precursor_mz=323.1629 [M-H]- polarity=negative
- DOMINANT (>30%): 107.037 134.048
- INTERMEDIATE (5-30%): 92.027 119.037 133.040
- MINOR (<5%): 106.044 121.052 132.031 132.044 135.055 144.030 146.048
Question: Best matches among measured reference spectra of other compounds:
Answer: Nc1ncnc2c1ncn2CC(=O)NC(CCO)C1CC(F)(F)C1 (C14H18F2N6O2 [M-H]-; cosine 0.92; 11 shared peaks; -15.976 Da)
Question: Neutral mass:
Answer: 324.1699
Question: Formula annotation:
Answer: C17H20N6O
Question: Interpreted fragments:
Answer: 134.048 C5H4N5-, 121.052 C5H5N4-, 119.037 C5H3N4-
Question: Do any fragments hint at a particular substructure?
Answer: 134.048 = deprotonated adenine
Question: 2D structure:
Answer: CCCCc1ccc(NC(=O)Cn2cnc3c(N)ncnc32)cc1
Question: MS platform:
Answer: Bruker timsTOF Pro 2
Question: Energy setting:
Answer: 60 eV
Question: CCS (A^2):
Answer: 189.9
